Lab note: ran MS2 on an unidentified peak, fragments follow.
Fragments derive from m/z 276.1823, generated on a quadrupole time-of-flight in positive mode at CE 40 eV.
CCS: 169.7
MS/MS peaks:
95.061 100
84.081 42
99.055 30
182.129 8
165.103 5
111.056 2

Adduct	[M+H]+
Fragments	182.129 C9H16N3O+, 165.103 C9H13N2O+, 99.055 C4H7N2O+, 95.061 C5H7N2+, 84.081 C5H10N+
Formula	C14H21N5O
Rdbe	7
Smiles	N(Cc1c[nH]nc1C)C1CCCC1Oc1cnn(C)c1
Name	(1S,2R)-N-[(3-methyl-1H-pyrazol-4-yl)methyl]-2-[(1-methyl-1H-pyrazol-4-yl)oxy]cyclopentan-1-amine
